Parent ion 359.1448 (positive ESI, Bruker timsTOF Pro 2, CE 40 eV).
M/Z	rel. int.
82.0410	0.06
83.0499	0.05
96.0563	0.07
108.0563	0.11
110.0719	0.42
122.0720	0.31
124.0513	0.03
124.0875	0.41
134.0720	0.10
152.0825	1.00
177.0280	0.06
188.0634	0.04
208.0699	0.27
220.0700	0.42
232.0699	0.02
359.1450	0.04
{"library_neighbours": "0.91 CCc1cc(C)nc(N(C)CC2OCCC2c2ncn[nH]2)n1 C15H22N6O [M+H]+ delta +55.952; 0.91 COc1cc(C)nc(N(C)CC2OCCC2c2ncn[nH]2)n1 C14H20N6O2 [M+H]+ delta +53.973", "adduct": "[M+H]+", "formula": "C14H17F3N6O2", "fragments": "220.0700 C8H9F3N3O+; 208.0699 C7H9F3N3O+; 177.0280 C6H4F3N2O+", "smiles": "COc1cc(C(F)(F)F)nc(N(C)CC2OCCC2c2ncn[nH]2)n1"}
